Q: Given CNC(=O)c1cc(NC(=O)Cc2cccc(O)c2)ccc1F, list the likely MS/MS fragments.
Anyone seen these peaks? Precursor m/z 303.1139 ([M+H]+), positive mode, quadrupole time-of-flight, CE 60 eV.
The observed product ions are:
strong (>30%): 77.0389 [C6H5+] 107.0495 [C7H7O+]
medium (5-30%): 79.0545 [C6H7+] 83.0293 95.0294 [C6H4F+] 108.0246 [C6H3FN+] 110.0403 [C6H5FN+] 112.0562 [C6H7FN+] 138.0349 [C7H5FNO+] 164.0152 [C8H3FNO2+]
weak (<5%): 90.0341 [C6H4N+] 92.0499 [C6H6N+] 136.0437 [C7H5FN2+]
Ion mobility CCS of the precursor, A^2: 174.9
